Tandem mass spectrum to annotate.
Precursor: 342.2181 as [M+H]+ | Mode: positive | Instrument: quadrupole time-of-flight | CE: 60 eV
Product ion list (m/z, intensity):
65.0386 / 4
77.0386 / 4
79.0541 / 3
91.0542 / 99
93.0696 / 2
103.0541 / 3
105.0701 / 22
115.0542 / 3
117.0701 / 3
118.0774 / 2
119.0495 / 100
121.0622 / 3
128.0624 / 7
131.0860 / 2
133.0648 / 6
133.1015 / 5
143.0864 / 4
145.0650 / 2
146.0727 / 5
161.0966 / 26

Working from [M+H]+: M = 342.2181 - 1.0073 = 341.2108 Da.
29 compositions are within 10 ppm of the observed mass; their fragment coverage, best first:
C20H27N3O2 +1.5 ppm, 99%
C13H24FN9O +6.0 ppm, 99%
C17H28FN3O3 -1.9 ppm, 96%
Tied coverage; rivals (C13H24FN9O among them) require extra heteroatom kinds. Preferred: C20H27N3O2, +1.5 ppm, RDBE 9.
MS2 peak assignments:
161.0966 C11H13O+, loss of C9H15N3O
133.1015 C10H13+, loss of C10H15N3O2
133.0648 C9H9O+, loss of C11H19N3O
128.0624 C10H8+, loss of C10H20N3O2
119.0495 C8H7O+, loss of C12H21N3O
105.0701 C8H9+, loss of C12H19N3O2
91.0542 C7H7+, loss of C13H21N3O2; benzyl/tropylium
Explained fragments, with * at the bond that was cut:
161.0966 *Cc1cccc2c1OC(C)(C)C2
The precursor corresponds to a C20H27N3O2 species with structure Cn1cc(C2OCCCC2NCc2cccc3c2OC(C)(C)C3)cn1.
